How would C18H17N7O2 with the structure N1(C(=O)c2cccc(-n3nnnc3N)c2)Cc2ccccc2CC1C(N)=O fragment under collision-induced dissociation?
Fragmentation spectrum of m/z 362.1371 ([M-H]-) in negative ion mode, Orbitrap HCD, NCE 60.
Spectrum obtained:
Ion m/z   RA        annotation
=============================
117.045   100
116.037   79
142.040   50
160.051   34
276.113   30
41.998    29        CNO-
274.098   21
119.024   19
302.093   17
145.040   17        C8H5N2O-
284.082   17
170.035   15
198.030   10
41.014    8         CHN2-
132.032   8
158.060   7         C10H8NO-
161.035   7
115.055   6         C9H7-
300.077   6
258.103   5
